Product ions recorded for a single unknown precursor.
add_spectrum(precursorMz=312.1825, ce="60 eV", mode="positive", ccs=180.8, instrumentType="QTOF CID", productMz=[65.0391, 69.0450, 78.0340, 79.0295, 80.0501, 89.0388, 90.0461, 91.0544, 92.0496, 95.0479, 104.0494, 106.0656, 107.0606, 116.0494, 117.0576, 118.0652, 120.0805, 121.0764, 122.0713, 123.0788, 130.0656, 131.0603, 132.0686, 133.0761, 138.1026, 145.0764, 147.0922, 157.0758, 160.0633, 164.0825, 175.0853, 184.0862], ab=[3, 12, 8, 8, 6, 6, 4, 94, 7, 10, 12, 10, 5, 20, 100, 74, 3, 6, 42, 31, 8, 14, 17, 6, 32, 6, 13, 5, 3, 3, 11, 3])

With [M+H]+ as the ion type, we get M = 312.1825 - 1.0073 = 311.1752.
21 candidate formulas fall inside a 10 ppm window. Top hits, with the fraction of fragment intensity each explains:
C14H22FN5O2 -1.7 ppm, 99%
C17H21N5O +2.0 ppm, 100%
C14H25N5OS -8.9 ppm, 99%
Looks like C17H21N5O is the answer: fragments fit, +2.0 ppm, RDBE 10.
Peak-by-peak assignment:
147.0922 C9H11N2+, loss of C8H11N3O
138.1026 C7H12N3+, loss of C10H10N2O
132.0686 C8H8N2+, loss of C9H14N3O
131.0603 C8H7N2+, loss of C9H15N3O
122.0713 C6H8N3+, loss of C11H14N2O
118.0652 C8H8N+, loss of C9H14N4O
117.0576 C8H7N+, loss of C9H15N4O
116.0494 C8H6N+, loss of C9H16N4O
69.0450 C3H5N2+, loss of C14H17N3O
Fragments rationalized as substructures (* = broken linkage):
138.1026 *Nc1ccnc(C(C)C)n1
Structure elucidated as CC(C)c1nccc(NC2CC(=O)N(C)C2c2cccnc2)n1; its formula is C17H21N5O.
